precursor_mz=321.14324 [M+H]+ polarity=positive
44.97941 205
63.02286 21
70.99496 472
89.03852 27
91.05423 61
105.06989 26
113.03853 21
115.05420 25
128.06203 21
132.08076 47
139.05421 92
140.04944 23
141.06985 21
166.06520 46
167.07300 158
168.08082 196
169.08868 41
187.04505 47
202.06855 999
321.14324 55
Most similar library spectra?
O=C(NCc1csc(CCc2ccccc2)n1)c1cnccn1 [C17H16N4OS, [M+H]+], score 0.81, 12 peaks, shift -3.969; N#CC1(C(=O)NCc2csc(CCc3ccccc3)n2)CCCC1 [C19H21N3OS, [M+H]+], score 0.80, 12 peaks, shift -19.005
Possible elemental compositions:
C17H21FN2OS (+0.3 ppm), C16H23ClF2O2 (+1.6 ppm), C20H20N2S (+3.9 ppm), C16H20N2O5 (-3.9 ppm), C12H21F5N2S (+4.4 ppm); 22 CHNOPSFCl formulas within 5 ppm
Elemental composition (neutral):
C17H21FN2OS
Identify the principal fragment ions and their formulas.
202.06855 C12H12NS+, 187.04505 C11H9NS+, 91.05423 C7H7+
Which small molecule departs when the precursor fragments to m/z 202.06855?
C5H10FNO
How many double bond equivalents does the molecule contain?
8
Structure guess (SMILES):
c1cccc(CCc2nc(CN3CC(F)CC3CO)cs2)c1
Instrument:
Orbitrap ID-X, MSn scans merged into one pseudo-MS2
Collision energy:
merged NCE 20/30/40/60
